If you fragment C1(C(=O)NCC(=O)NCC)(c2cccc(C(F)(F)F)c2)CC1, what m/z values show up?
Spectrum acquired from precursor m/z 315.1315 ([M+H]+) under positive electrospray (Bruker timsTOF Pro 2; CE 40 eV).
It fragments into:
m/z:116.063; ab:6
m/z:145.046; ab:5
m/z:164.044; ab:3; label:C10H6F2+
m/z:165.052; ab:56
m/z:183.042; ab:2; label:C10H6F3+
m/z:185.058; ab:100; label:C10H8F3+
m/z:213.053; ab:4; label:C11H8F3O+
